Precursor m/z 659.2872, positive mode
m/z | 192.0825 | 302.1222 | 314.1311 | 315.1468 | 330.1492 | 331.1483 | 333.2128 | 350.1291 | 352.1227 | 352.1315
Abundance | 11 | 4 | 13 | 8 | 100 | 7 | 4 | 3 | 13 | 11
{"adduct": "[2M+H]+", "neutral_mass": "329.1409", "formula": "C14H23N3O4S", "smiles": "Cc1c(S(=O)(=O)N2CC(C)(C)OC3(CCOC3)C2)cnn1C", "instrument": "Bruker timsTOF Pro 2", "collision_energy": "20 eV", "ccs": "242.6"}
